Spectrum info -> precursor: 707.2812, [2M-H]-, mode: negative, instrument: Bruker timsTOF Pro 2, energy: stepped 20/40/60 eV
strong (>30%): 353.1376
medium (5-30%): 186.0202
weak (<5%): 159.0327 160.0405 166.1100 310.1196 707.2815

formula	C17H18N6O3
fragments	353.1376 C17H17N6O3-; 186.0202 C10H4NO3-; 166.1100 C7H12N5-; 160.0405 C9H6NO2-
smiles	O=C(c1cc(-c2cccc(O)c2)on1)N1CCC(Cc2nnn[nH]2)CC1
name	3-(3-{4-[(1H-1,2,3,4-tetrazol-5-yl)methyl]piperidine-1-carbonyl}-1,2-oxazol-5-yl)phenol
